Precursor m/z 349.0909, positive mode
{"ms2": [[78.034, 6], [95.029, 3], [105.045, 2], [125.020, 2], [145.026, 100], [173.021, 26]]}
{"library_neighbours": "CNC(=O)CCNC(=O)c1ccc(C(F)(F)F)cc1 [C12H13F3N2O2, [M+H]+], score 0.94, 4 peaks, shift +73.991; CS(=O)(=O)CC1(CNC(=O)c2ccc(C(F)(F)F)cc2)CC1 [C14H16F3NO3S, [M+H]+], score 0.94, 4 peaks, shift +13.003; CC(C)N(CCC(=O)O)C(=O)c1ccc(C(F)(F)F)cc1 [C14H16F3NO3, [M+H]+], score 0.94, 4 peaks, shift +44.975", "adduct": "[M+H]+", "formula": "C16H11F3N4O2", "rdbe": "12", "groups": "amide, benzene ring, pyridine, trifluoromethyl", "name": "N-{[3-(pyridin-2-yl)-1,2,4-oxadiazol-5-yl]methyl}-3-(trifluoromethyl)benzamide", "smiles": "O=C(NCc1nc(-c2ccccn2)no1)c1cccc(C(F)(F)F)c1", "instrument": "Bruker timsTOF Pro 2", "collision_energy": "60 eV", "ccs": "183.8"}
